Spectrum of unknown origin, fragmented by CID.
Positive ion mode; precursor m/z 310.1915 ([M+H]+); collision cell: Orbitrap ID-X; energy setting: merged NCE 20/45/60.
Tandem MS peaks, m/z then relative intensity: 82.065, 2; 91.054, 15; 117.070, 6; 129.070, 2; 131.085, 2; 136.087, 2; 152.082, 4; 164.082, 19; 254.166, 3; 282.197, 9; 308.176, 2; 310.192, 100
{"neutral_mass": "309.1841", "precursor_ion": "C19H24N3O+", "fragments": "282.197 C18H24N3+; 164.082 C8H10N3O+; 152.082 C7H10N3O+; 117.070 C9H9+; 91.054 C7H7+", "neutral_losses": "CO (carbon monoxide) to 282.197", "formula": "C19H23N3O", "smiles": "C(c1ccccc1)C1CCN(c2nccn(C3CC3)c2=O)CC1"}
